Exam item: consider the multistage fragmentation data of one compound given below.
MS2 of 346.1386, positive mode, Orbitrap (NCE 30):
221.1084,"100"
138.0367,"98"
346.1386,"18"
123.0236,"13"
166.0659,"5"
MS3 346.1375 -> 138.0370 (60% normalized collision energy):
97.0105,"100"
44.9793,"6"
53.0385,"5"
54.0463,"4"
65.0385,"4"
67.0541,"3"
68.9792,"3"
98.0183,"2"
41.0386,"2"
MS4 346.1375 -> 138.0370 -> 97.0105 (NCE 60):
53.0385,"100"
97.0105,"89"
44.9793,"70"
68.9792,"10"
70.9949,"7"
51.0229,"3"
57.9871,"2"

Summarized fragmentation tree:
C18H21FN3OS+ -(C11H13FN2O)-> C7H8NS+ -(C2H3N)-> C5H5S+
Adduct: [M+H]+
Formula: C18H20FN3OS
Smiles: O=C(c1ccc(F)cc1)N1CCN(Cc2nc(C3CC3)cs2)CC1
